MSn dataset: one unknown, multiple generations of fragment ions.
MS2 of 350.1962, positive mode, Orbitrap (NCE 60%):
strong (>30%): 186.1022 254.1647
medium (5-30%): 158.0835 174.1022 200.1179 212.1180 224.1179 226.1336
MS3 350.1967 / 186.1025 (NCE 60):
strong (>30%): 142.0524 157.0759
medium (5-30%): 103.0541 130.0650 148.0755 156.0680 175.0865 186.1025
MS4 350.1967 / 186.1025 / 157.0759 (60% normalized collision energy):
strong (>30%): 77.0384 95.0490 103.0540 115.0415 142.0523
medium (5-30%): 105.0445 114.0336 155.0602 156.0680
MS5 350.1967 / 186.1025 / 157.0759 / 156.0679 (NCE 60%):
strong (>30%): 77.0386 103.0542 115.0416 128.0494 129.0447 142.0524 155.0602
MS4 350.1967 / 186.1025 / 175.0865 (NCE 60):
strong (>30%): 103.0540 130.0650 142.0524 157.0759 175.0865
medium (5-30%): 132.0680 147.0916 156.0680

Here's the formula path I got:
C20H24N5O+, minus C9H12N2O gives C11H12N3+, minus CH3N gives C10H9N2+, minus H gives C10H8N2+
1. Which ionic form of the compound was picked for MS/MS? [M+H]+
2. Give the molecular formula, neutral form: C20H23N5O
3. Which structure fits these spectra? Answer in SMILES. Cc1cc(C)c2ccc(N3CCC(COc4cnccn4)CC3)nc2n1
